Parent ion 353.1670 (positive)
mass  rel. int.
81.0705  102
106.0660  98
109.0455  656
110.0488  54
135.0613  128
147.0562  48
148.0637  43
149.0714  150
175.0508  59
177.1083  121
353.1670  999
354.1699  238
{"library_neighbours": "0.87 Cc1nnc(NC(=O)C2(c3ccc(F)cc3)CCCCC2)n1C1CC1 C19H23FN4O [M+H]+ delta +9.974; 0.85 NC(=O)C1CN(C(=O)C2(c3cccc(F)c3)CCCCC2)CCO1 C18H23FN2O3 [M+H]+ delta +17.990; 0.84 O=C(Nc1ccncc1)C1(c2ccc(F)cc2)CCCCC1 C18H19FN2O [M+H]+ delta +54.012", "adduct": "[M+H]+", "candidate_formulas": "C9H24F3N6O3P (-0.7 ppm), C8H20F4N8O3 (+0.8 ppm), C21H21FN2O2 (+2.9 ppm), C19H29O2PS (-8.1 ppm), C15H26ClFN2O4 (+9.1 ppm); 57 CHNOPSFCl formulas within 10 ppm", "formula": "C21H21FN2O2", "precursor_ion": "C21H22FN2O2+", "fragments": "177.1083 C12H14F+; 149.0714 C8H9N2O+; 135.0613 C9H8F+; 109.0455 C7H6F+; 81.0705 C6H9+", "diagnostic_ions": "109.0455 = fluorobenzyl", "smiles": "O=C1NCc2ccc(NC(=O)C3(c4cccc(F)c4)CCCCC3)cc21", "name": "1-(3-fluorophenyl)-N-(3-oxo-2,3-dihydro-1H-isoindol-5-yl)cyclohexane-1-carboxamide", "instrument": "Bruker timsTOF Pro 2", "collision_energy": "20/40/60 eV combined", "ccs": "194.7"}
